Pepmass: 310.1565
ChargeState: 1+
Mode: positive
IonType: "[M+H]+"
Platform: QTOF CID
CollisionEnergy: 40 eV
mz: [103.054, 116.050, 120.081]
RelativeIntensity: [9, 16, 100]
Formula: C18H19N3O2
Groups: methoxy, nitrile, urea, benzene ring
Smiles: c1cccc(C(CNC(=O)NCc2ccc(C#N)cc2)OC)c1
